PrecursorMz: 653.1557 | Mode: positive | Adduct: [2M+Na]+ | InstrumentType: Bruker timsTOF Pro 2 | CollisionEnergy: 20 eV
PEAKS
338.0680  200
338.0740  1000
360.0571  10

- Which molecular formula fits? C13H12F3N3O3
- What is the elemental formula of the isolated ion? C26H24F6N6NaO6+
